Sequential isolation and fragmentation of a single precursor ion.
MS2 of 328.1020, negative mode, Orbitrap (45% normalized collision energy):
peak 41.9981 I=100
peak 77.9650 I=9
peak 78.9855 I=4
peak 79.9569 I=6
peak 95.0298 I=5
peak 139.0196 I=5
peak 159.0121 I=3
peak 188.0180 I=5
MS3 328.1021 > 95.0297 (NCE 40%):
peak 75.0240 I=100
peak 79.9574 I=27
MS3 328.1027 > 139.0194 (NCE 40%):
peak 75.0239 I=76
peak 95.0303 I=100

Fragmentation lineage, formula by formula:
C15H19FNO4S- -(C9H15NO4S)-> C6H4F-
adduct: [M-H]-
formula: C15H20FNO4S
smiles: O=C(CCC1CCCOC1)NS(=O)(=O)Cc1cccc(F)c1
